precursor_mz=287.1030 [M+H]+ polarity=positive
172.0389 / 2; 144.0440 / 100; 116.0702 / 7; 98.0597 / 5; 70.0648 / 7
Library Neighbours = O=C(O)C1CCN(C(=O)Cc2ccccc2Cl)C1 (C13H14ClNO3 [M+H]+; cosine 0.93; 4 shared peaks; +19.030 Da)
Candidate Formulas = C7H16ClFN6O3 (+0.3 ppm), C15H14N2O4 (+1.3 ppm), C11H18F3O3P (+4.0 ppm), C13H19O5P (-4.5 ppm); 19 CHNOPSFCl formulas within 5 ppm
Formula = C15H14N2O4
Precursor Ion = C15H15N2O4+
Fragments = 144.0440 C9H6NO+, 116.0702 C5H10NO2+, 98.0597 C5H8NO+, 70.0648 C4H8N+
Groups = carboxylic acid; amide; benzene ring; pyrrolidine
Smiles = O=C(O)C1CCN(C(=O)c2cc(-c3ccccc3)no2)C1
Instrument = Orbitrap ID-X
Collision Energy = NCE 30
